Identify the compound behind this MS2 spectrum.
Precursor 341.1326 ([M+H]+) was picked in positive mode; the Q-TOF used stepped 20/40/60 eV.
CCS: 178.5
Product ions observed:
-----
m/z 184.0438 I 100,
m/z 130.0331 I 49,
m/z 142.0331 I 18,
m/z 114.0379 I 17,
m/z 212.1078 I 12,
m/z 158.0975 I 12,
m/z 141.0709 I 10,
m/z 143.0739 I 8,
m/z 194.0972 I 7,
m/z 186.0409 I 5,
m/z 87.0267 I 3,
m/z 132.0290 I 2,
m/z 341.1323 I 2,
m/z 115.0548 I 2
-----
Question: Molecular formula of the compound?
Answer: C19H20N2O2S
Question: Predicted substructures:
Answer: amide, benzene ring, thiazole
Question: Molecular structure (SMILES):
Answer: c1(C)sc(=O)n(CCC(=O)Nc2c(C)ccc3ccccc23)c1C
